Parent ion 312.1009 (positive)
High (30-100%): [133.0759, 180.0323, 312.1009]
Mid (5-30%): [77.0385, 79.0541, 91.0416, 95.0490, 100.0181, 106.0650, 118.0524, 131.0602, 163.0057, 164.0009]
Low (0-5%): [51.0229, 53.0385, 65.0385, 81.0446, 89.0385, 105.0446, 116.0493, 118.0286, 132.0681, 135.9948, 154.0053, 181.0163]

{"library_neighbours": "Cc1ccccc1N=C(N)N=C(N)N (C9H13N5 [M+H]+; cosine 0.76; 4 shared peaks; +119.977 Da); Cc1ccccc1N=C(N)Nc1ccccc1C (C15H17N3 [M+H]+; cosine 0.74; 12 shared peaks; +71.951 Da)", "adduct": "[M+H]+", "candidate_formulas": "C16H14ClN5 (-0.5 ppm), C21H13NO2 (-3.2 ppm), C15H18ClNO4 (+3.8 ppm), C13H15ClFN5O (-4.2 ppm); 23 CHNOPSFCl formulas within 5 ppm", "formula": "C16H14ClN5", "fragments": "180.0323 C8H7ClN3+, 163.0057 C8H4ClN2+, 133.0759 C8H9N2+", "diagnostic_ions": "77.0385 = phenyl", "smiles": "c1(Cl)ccc2ncnc(N3C4CCC3c3cn[nH]c3C4)c2c1", "instrument": "Orbitrap ID-X, MSn scans merged into one pseudo-MS2", "collision_energy": "NCE 20/40/45/60 merged"}
